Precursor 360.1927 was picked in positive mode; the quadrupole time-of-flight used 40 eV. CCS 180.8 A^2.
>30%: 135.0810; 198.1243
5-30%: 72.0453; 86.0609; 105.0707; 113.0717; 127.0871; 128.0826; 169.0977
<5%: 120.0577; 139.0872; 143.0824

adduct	[M+H]+
formula	C19H25N3O4
smiles	COc1cc(CC(=O)N2CCOC(c3nnc(C(C)C)o3)C2)ccc1C
